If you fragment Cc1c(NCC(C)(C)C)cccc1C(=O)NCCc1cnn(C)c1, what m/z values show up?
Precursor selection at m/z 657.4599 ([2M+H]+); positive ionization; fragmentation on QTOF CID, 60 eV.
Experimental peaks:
Small (0-5%): 106.0655 [C7H8N+] 109.0765 [C6H9N2+] 178.1596 [C12H20N+] | Medium (5-30%): 134.0604 [C8H8NO+] 176.1439 [C12H18N+] | Large (30-100%): 204.1388 [C13H18NO+]
CCS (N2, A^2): 265.1
